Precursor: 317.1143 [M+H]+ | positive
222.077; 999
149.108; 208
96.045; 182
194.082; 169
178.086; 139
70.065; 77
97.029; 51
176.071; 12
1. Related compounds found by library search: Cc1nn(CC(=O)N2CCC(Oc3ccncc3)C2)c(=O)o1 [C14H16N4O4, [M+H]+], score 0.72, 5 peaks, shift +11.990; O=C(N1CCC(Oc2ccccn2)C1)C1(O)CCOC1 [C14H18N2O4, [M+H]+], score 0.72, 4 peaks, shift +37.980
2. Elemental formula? C16H16N2O5
3. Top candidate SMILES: c1cc(Cn2ccccc2=O)oc1C(=O)N1CCCC1C(=O)O
4. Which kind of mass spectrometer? Bruker timsTOF Pro 2
5. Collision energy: 20 eV
6. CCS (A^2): 166.3
